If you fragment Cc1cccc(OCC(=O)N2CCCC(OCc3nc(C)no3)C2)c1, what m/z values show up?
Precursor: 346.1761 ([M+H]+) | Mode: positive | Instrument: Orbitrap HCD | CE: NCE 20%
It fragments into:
strong (>30%): 232.1333 346.1760
medium (5-30%): 84.0806 96.0806 112.1121 121.0648 204.1385 210.1232 238.1196
weak (<5%): 226.0245
